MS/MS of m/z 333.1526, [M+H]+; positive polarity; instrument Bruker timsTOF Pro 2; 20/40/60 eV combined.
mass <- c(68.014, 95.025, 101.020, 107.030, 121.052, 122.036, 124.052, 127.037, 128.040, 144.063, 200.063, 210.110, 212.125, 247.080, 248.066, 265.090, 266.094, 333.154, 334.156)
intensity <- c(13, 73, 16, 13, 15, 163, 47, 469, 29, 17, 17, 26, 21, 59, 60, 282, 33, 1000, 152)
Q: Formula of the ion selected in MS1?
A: C17H19F2N4O+
Q: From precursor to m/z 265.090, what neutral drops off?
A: C5H8
Q: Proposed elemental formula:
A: C17H18F2N4O
Q: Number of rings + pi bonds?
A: 10
Q: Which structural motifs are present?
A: amide; benzene ring; pyrimidine; aryl fluoride
Q: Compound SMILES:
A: C1CCC(N(Cc2cc(F)ccc2F)C(=O)c2cncnc2N)C1
